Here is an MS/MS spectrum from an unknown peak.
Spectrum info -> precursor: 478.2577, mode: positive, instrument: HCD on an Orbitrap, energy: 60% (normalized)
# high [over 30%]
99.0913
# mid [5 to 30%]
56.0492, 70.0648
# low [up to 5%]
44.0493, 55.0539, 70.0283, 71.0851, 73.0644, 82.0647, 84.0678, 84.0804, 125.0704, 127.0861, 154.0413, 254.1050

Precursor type [M+H]+; M(neutral) = 478.2577 - 1.0073 = 477.2504 Da.
Taking C24H36ClN5O3 from the 73 candidates at 5 ppm (-0.5 ppm error, RDBE 9).
MS2 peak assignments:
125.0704 C6H9N2O+, loss of C18H28ClN3O2
99.0913 C5H11N2+, loss of C19H26ClN3O3
73.0644 C4H9O+, loss of C20H28ClN5O2
71.0851 C5H11+, loss of C19H26ClN5O3
70.0648 C4H8N+, loss of C20H29ClN4O3
56.0492 C3H6N+, loss of C21H31ClN4O3
44.0493 C2H6N+, loss of C22H31ClN4O3
Each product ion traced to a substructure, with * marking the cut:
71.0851 *C(CC)CC
Result: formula C24H36ClN5O3, SMILES CCC(CC)C(=O)N1CCC(NC(=O)N2CCN(CC(=O)Nc3ccccc3Cl)CC2)CC1
